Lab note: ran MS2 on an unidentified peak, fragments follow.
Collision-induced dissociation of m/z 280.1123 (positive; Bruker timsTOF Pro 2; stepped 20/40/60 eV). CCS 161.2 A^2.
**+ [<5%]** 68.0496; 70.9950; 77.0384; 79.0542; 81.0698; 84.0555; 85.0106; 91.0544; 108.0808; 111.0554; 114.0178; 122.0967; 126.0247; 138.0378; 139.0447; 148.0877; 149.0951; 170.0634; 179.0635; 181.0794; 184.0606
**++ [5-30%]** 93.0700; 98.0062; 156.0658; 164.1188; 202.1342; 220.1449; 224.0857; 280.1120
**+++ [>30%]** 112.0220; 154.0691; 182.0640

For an [M+H]+ ion, the uncharged species has mass 280.1123 - 1.0073 = 279.1050 Da.
The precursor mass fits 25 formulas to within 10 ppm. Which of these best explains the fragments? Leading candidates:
C10H18FN3O3S -1.0 ppm, 95%
C13H17N3O2S +3.1 ppm, 97%
C8H18ClN7S +6.2 ppm, 79%
C8H15F2N7S -9.8 ppm, 81%
The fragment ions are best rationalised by C13H17N3O2S (delta +3.1 ppm, RDBE 7).
Diagnostic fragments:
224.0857 C10H14N3OS+, loss of C3H4O
182.0640 C9H12NOS+, loss of C4H6N2O
154.0691 C8H12NS+, loss of C5H6N2O2
112.0220 C5H6NS+, loss of C8H12N2O2
98.0062 C4H4NS+, loss of C9H14N2O2
Annotation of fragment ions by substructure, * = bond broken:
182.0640 *Cn1c2c(sc1=O)CC(C)CC2
Answer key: 3-[(5-ethyl-1,2,4-oxadiazol-3-yl)methyl]-6-methyl-2,3,4,5,6,7-hexahydro-1,3-benzothiazol-2-one (C13H17N3O2S); SMILES CCc1nc(Cn2c3c(sc2=O)CC(C)CC3)no1
Because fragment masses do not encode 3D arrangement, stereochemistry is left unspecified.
